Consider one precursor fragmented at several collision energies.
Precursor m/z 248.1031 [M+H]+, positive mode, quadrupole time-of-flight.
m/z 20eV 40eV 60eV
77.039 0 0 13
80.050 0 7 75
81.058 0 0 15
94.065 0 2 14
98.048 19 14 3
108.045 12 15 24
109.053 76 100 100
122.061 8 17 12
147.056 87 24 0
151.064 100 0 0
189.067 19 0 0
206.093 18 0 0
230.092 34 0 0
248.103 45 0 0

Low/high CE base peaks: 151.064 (C8H9NO2+) / 109.053 (C6H7NO+).
fragments: 230.092 C12H12N3O2+, 206.093 C10H12N3O2+, 189.067 C10H9N2O2+, 151.064 C8H9NO2+, 147.056 C8H7N2O+, 122.061 C7H8NO+, 109.053 C6H7NO+, 108.045 C6H6NO+
formula: C12H13N3O3
smiles: CC(=O)Nc1ccc(OCc2nnc(C)o2)cc1
